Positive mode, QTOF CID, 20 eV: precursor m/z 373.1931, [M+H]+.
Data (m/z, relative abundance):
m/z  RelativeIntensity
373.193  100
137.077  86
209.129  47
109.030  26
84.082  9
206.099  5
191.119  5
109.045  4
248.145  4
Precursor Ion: C21H26FN2O3+
Fragments: 248.145 C15H19FNO+; 206.099 C12H13FNO+; 137.077 C9H10F+; 109.045 C7H6F+; 84.082 C5H10N+
Diagnostic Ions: 109.045 = fluorobenzyl, 84.082 = tetrahydropyridinium (piperidine type)
Formula: C21H25FN2O3
Groups: amide, benzene ring, piperidine, furan, aryl fluoride
Smiles: Cc1occc1C(=O)NC1CCN(C(=O)C(C)(C)c2cccc(F)c2)CC1
Name: N-{1-[2-(3-fluorophenyl)-2-methylpropanoyl]piperidin-4-yl}-2-methylfuran-3-carboxamide
